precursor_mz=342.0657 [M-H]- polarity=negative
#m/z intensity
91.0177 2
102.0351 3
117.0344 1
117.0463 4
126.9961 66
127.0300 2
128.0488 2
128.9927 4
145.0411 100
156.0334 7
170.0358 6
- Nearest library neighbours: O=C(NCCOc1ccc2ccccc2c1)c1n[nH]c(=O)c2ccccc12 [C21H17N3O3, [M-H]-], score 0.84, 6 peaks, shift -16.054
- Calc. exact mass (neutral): 343.0724
- Anyone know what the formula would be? C17H14ClN3O3
- Major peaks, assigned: 170.0358 C9H4N3O-, 145.0411 C8H5N2O-, 126.9961 C6H4ClO-
- Chemical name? N-[2-(4-chlorophenoxy)ethyl]-4-oxo-3,4-dihydrophthalazine-1-carboxamide
- Canonical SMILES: O=C(NCCOc1ccc(Cl)cc1)c1n[nH]c(=O)c2ccccc12
- Which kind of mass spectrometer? Bruker timsTOF Pro 2
- Energy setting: 60 eV
- Collision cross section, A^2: 186.2
